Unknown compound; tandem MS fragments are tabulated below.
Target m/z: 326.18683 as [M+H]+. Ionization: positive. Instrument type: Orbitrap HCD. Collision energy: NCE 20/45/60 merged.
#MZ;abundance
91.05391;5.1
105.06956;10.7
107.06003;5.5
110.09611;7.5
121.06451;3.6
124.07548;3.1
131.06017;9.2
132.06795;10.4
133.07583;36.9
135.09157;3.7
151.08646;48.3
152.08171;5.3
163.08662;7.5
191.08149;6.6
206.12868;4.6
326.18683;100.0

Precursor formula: C19H24N3O2+. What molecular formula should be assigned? C19H23N3O2. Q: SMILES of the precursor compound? O=C(Cn1cnc2c(c1=O)CCCC2)NCCCc1ccccc1.
